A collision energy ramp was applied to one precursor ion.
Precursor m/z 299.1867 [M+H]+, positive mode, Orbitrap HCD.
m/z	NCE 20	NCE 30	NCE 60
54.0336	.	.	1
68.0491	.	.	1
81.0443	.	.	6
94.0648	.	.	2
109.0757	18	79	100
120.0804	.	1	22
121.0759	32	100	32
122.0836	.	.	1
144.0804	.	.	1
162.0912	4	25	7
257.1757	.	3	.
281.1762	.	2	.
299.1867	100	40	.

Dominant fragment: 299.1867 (C17H23N4O+) at low energy, 109.0757 (C6H9N2+) at high energy.
{"fragments": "162.0912 C10H12NO+; 121.0759 C7H9N2+; 120.0804 C8H10N+; 109.0757 C6H9N2+", "formula": "C17H22N4O", "smiles": "CC(=O)Nc1cccc(C(C)NCc2cnc3n2CCC3)c1"}
